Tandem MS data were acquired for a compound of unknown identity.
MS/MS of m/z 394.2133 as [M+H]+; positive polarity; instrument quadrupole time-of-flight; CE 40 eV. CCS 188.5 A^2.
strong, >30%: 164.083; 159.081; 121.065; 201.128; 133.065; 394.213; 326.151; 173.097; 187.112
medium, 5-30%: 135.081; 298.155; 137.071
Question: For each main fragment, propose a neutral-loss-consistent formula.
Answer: 164.083 C8H10N3O+, 159.081 C11H11O+, 121.065 C8H9O+
Question: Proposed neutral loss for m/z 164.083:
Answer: C15H18O2
Question: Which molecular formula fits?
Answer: C23H27N3O3
Question: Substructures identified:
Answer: amide; methoxy; benzene ring
Question: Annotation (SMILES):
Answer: COc1ccc(C2(C(=O)N3CCc4nn(C)c(=O)cc4C3)CC3(CCC3)C2)cc1
